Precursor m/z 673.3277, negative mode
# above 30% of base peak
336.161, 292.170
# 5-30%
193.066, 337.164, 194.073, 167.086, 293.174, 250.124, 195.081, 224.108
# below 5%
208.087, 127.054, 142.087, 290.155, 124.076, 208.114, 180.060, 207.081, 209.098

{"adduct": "[2M-H]-", "neutral_mass": "337.1678", "formula": "C21H23NO3", "fragments": "336.161 C21H22NO3-; 292.170 C20H22NO-; 194.073 C14H10O-; 193.066 C14H9O-; 167.086 C13H11-", "smiles": "c12ccccc1ccc(C1CC1C(=O)N1CC(C)C(CC(=O)O)C1)c2", "instrument": "Bruker timsTOF Pro 2", "collision_energy": "60 eV", "ccs": "263.2"}
